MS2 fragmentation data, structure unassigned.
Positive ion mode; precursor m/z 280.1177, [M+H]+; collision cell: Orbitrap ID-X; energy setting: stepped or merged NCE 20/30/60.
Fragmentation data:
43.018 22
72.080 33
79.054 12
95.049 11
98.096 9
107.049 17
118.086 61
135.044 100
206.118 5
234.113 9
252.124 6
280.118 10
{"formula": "C14H17NO5", "smiles": "CCCN(CC(=O)O)C(=O)C1COc2ccccc2O1"}
